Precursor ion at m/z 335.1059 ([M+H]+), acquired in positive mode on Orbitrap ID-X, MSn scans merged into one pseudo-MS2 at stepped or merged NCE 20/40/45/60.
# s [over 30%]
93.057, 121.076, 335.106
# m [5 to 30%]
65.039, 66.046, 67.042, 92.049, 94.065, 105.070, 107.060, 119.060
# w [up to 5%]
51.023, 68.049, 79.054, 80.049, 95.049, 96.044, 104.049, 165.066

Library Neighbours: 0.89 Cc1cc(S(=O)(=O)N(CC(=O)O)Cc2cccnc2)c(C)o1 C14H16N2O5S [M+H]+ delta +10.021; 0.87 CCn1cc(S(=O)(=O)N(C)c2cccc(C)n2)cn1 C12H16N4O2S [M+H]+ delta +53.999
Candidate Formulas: C16H18N2O4S (-0.3 ppm), C10H17F3N2O7 (-0.5 ppm), C24H14O2 (-2.3 ppm), C9H18N8O2S2 (-2.4 ppm), C11H21F3N2O2S2 (-3.1 ppm); 45 CHNOPSFCl formulas within 5 ppm
Formula: C16H18N2O4S
Precursor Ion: C16H19N2O4S+
Fragments: 121.076 C7H9N2+; 119.060 C7H7N2+; 94.065 C6H8N+; 93.057 C6H7N+; 92.049 C6H6N+
Smiles: CCc1ccccc1S(=O)(=O)N(CC(=O)O)Cc1cccnc1
